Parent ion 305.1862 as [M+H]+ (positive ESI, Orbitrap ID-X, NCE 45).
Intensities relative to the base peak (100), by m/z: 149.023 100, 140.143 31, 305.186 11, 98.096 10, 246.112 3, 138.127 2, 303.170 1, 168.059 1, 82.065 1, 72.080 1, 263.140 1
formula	C17H24N2O3
fragments	149.023 C8H5O3+; 140.143 C9H18N+; 98.096 C6H12N+
groups	amide; tertiary amine; benzene ring; piperidine
smiles	CC(C)N1CCC(CNC(=O)c2ccc3c(c2)OCO3)CC1
